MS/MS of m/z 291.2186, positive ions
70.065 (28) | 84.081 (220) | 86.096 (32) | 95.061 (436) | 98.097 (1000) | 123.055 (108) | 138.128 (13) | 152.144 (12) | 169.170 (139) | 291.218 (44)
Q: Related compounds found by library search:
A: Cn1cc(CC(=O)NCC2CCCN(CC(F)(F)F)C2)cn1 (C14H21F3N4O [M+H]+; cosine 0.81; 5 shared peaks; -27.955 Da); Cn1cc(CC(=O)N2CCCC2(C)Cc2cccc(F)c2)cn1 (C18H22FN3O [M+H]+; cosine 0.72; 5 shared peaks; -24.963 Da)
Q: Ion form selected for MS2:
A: [M+H]+
Q: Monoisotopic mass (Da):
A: 290.2107
Q: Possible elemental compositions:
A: C16H26N4O (+2.3 ppm), C14H31N2O2P (-3.4 ppm), C16H34S2 (+3.9 ppm), C15H30O5 (+6.9 ppm), C13H30N4OS (-9.3 ppm); 8 CHNOPSFCl formulas within 10 ppm
Q: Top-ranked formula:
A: C16H26N4O
Q: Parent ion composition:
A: C16H27N4O+
Q: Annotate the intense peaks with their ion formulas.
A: 98.097 C6H12N+; 95.061 C5H7N2+; 84.081 C5H10N+
Q: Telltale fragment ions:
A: 84.081 = tetrahydropyridinium (piperidine type), 70.065 = pyrrolinium (proline/pyrrolidine immonium)
Q: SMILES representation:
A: Cn1cc(CC(=O)N2CCC(CN3CCCCC3)C2)cn1
Q: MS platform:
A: Bruker timsTOF Pro 2
Q: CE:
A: 40 eV
Q: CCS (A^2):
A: 163.7
